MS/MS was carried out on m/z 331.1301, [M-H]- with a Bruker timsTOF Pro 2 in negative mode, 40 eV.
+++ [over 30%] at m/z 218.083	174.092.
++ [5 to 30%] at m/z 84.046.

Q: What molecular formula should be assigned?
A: C17H20N2O5
Q: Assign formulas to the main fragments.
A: 218.083 C12H12NO3-, 174.092 C11H12NO-, 84.046 C4H6NO-
Q: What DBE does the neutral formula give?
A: 9
Q: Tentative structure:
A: C(=O)(c1cccc(CN2CCCC2=O)c1)N1CCOCC1C(=O)O
